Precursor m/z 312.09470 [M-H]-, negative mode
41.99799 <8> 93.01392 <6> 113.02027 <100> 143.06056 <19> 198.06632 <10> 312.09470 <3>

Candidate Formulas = C13H20N3O2PS (+1.9 ppm), C17H13F2N3O (-2.2 ppm), C9H15ClF3N7 (-3.1 ppm), C10H19NO10 (+3.5 ppm); 23 CHNOPSFCl formulas within 5 ppm
Formula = C17H13F2N3O
Precursor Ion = C17H12F2N3O-
Fragments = 198.06632 C11H8N3O-, 143.06056 C9H7N2-, 113.02027 C6H3F2-, 93.01392 C6H2F-, 41.99799 CNO-
Name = 3,4-DIFLUORO-N-{[4-(1H-IMIDAZOL-1-YL)PHENYL]METHYL}BENZAMIDE
Smiles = O=C(NCc1ccc(-n2ccnc2)cc1)c1ccc(F)c(F)c1
Instrument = Orbitrap ID-X
Collision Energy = NCE 45%
